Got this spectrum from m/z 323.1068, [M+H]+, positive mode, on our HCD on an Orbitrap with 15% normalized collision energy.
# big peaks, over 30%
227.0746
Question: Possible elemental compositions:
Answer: C11H21ClF2O6 (+0.2 ppm), C15H16ClFN4O (-0.4 ppm), C7H18Cl2F2N8 (-1.3 ppm), C10H16ClF5N4 (+3.6 ppm), C12H22ClF3O2S (+4.4 ppm); 35 CHNOPSFCl formulas within 5 ppm
Question: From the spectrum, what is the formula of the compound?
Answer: C15H16ClFN4O
Question: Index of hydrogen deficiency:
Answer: 9
Question: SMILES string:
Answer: Fc1cc(Cl)cnc1N1CCC(COc2ncccn2)CC1
